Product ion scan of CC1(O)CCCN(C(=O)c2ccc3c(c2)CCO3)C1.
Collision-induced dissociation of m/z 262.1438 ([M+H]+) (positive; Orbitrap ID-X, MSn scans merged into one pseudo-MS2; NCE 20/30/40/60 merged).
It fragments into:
65.0385 40
91.0541 48
137.0596 9
147.0440 100
244.1331 9
262.1433 4
